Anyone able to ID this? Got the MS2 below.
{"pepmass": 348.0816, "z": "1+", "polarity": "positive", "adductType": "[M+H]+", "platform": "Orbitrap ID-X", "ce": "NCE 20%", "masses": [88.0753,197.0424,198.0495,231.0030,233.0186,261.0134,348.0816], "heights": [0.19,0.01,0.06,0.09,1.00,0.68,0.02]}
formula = C18H18ClNO2S
smiles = O=C(Cc1cc(Cl)ccc1Sc1ccccc1)N1CCOCC1
